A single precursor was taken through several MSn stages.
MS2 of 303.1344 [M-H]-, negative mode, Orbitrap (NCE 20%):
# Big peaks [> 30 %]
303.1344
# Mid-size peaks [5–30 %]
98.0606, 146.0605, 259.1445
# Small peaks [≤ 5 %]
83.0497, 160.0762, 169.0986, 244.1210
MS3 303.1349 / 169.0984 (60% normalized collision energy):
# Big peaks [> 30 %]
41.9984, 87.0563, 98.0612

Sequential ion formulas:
C16H19N2O4-, minus C8H6O2 gives C8H13N2O2-
{"formula": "C16H20N2O4", "smiles": "CN(Cc1ccc(C(=O)O)cc1)C(=O)CN1CCCCC1=O"}
